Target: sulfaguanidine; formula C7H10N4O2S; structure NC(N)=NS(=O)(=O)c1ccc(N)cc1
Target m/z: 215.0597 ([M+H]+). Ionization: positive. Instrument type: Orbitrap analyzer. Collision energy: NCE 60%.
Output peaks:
92.049|100,65.038|66,108.044|61,60.055|47,110.060|14,80.049|11,43.029|6
